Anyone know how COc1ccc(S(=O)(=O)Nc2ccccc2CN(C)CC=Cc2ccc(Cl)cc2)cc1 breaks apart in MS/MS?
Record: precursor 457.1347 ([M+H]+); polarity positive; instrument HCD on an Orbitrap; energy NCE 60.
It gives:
Small: 143.0603. Medium: 133.0647,180.0810,181.0889,212.1075. Large: 115.0541 [C9H7+],116.0619 [C9H8+],151.0309 [C9H8Cl+].
